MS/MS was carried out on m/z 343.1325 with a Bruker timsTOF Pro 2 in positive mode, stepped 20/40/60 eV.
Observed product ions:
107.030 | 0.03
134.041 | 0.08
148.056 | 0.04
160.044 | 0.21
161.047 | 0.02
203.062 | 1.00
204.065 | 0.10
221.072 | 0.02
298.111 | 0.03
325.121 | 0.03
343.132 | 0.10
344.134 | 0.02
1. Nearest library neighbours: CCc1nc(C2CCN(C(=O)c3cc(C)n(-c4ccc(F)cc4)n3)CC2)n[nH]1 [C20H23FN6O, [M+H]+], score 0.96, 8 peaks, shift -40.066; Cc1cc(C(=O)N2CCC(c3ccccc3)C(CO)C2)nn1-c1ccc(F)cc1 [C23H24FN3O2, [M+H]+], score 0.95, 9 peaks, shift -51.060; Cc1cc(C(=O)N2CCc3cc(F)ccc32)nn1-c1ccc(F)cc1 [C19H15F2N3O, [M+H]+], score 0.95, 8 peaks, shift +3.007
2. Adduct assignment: [M+H]+
3. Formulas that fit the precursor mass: C13H24FO7P (+2.5 ppm), C16H24ClN2O2P (-3.4 ppm), C16H15FN6O2 (+3.4 ppm), C13H27O6PS (-4.0 ppm), C15H19FN2O6 (+7.3 ppm); 74 CHNOPSFCl formulas within 10 ppm
4. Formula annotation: C16H15FN6O2
5. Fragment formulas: 298.111 C15H13FN5O+; 203.062 C11H8FN2O+; 160.044 C9H5FN2+
6. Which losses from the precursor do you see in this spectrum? CH3NO (formamide (or NH3 + CO)) to 298.111
7. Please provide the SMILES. N(C(=O)c1cc(C)n(-c2ccc(F)cc2)n1)c1cnn(CC(N)=O)c1
